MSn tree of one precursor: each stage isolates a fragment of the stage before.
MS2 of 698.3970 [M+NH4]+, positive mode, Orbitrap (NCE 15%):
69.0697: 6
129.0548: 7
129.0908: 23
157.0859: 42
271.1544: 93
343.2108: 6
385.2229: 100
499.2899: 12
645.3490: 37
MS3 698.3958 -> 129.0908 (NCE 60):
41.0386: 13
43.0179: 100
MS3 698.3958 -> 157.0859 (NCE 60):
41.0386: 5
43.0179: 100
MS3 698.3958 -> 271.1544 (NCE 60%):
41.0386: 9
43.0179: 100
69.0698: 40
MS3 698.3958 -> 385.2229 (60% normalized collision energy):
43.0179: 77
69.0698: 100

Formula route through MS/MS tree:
C32H60NO15+ -(C25H47NO13)-> C7H13O2+
C32H60NO15+ -(C24H47NO12)-> C8H13O3+
C32H60NO15+ -(C18H37NO10)-> C14H23O5+
C32H60NO15+ -(C12H27NO8)-> C20H33O7+
Q: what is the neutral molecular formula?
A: C32H56O15
Q: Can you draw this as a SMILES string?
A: CCC(C)C(OC(C)=O)C(=O)OC(C(=O)OC(C(=O)OC(C(=O)OCC(O)C(O)C(O)C(O)CO)C(C)CC)C(C)CC)C(C)CC
